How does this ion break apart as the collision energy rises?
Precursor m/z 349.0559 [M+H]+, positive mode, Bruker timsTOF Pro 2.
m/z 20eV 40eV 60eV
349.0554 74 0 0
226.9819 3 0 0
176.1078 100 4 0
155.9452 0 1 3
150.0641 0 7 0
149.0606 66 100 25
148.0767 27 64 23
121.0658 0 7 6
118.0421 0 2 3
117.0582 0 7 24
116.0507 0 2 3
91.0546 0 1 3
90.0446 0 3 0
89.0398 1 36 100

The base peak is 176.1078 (C11H14NO+) when the collision energy is low and 89.0398 (C7H5+) when it is high.
Molecular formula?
C16H17BrN2O2
Proper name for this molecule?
N-(5-bromopyridin-2-yl)-N-ethyl-4-(methoxymethyl)benzamide
Candidate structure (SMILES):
CCN(C(=O)c1ccc(COC)cc1)c1ccc(Br)cn1
